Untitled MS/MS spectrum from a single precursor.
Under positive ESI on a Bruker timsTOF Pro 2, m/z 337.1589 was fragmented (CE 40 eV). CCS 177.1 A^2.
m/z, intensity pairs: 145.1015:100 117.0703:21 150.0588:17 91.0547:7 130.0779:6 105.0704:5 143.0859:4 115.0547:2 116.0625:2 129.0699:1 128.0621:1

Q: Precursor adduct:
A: [M+H]+
Q: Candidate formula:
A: C17H24N2O3S
Q: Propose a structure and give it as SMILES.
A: CC1CS(=O)(=O)CCN1C(=O)NC1CCCCc2ccccc21
